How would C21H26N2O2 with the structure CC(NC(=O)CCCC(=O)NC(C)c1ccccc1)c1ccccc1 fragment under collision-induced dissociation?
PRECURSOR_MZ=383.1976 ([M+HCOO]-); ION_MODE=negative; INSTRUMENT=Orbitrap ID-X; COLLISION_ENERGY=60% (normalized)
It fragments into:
strong (>30%): 44.9977
medium (5-30%): 162.0916 174.0917
